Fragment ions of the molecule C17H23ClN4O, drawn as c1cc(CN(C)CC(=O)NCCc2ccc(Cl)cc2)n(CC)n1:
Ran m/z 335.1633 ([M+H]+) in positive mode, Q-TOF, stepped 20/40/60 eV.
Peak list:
<mz>109.0771 81.0460 335.1635 239.0953 139.0321 168.0584</mz>
<intensity>100 42 8 7 3 3</intensity>
<assignment>"C6H9N2+" "C4H5N2+" "C17H24ClN4O+" "C12H16ClN2O+" "C8H8Cl+" "C9H11ClN+"</assignment>
Collision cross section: 178.0
